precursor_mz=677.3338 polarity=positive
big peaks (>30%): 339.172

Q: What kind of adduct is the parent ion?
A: [2M+H]+
Q: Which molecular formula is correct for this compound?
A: C20H22N2O3
Q: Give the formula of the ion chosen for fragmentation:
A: C40H45N4O6+
Q: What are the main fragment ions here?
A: 339.172 C20H23N2O3+
Q: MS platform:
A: Bruker timsTOF Pro 2
Q: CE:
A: 20 eV
Q: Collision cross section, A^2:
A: 251.1
